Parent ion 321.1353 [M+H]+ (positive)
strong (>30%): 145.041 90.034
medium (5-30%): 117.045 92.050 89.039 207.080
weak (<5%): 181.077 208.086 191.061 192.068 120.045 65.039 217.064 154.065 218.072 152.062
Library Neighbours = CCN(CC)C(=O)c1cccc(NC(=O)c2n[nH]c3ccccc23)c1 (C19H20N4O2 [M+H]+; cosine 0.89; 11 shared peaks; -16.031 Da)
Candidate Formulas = C18H16N4O2 (+2.2 ppm), C17H21ClN2O2 (-3.5 ppm), C9H23Cl2FN6O (-4.4 ppm); 51 CHNOPSFCl formulas within 10 ppm
Formula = C18H16N4O2
Fragments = 145.041 C8H5N2O+, 117.045 C7H5N2+, 90.034 C6H4N+
Groups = amide, benzene ring, pyrazole
Name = N-[3-(cyclopropylcarbamoyl)phenyl]-1H-indazole-3-carboxamide
Smiles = O=C(NC1CC1)c1cccc(NC(=O)c2n[nH]c3ccccc23)c1
Instrument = Bruker timsTOF Pro 2
Collision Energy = 60 eV
Ccs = 182.7
